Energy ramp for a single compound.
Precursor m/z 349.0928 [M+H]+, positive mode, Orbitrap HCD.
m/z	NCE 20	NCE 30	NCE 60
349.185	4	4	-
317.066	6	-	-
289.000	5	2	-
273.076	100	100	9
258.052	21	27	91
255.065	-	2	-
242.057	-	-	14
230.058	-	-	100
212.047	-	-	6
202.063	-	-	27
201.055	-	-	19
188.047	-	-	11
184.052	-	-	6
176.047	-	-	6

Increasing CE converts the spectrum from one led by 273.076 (C15H13O5+) to one led by 230.058 (C13H10O4+).
formula: C17H16O8
smiles: COC(=O)c1c(O)cc(C)cc1Oc1c(OC)cc(O)cc1C(=O)O
